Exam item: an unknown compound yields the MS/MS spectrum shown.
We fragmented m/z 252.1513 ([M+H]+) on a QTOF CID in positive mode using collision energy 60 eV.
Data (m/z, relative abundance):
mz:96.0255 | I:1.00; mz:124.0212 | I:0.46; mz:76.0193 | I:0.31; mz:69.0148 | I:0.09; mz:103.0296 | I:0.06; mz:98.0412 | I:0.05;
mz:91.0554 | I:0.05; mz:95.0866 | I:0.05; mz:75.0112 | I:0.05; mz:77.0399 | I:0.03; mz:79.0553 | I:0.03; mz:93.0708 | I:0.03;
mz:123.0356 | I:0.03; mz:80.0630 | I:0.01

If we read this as [M+H]+, the neutral should be 252.1513 - 1.0073 = 251.1440 Da.
Formula: C13H18FN3O, +2.5 ppm, RDBE 6 (one of 9 candidates at 10 ppm).
Explaining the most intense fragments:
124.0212 C6H3FNO+, loss of C7H16N2
123.0356 C6H4FN2+, loss of C7H15NO
98.0412 C5H5FN+, loss of C8H14N2O
96.0255 C5H3FN+, loss of C8H16N2O
95.0866 C7H11+, loss of C6H8FN3O
Structural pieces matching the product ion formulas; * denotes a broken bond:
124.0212 *C(=O)c1ccncc1F
98.0412 *c1ccncc1F
96.0255 *c1ccncc1F
95.0866 *CC(*)C1CCCC1
Note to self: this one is NCC(NC(=O)c1ccncc1F)C1CCCC1, C13H18FN3O.
